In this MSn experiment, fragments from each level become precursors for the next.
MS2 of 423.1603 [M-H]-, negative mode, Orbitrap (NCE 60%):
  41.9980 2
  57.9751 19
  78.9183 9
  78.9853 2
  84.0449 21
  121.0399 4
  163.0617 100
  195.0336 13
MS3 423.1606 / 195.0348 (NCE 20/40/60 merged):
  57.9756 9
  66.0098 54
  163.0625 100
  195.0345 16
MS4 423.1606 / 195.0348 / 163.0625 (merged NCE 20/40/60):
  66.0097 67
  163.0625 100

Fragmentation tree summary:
C21H23N6O2S-, minus C14H16N2O gives C7H7N4OS-, minus S gives C7H7N4O-
Q: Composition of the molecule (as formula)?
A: C21H24N6O2S
Q: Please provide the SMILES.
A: O=C(NCCc1c[nH]c2ccccc12)C1CCCN1c1nnc(N2CCCC2=O)s1
Q: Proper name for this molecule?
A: N-[2-(1H-indol-3-yl)ethyl]-1-[5-(2-oxopyrrolidin-1-yl)-1,3,4-thiadiazol-2-yl]pyrrolidine-2-carboxamide
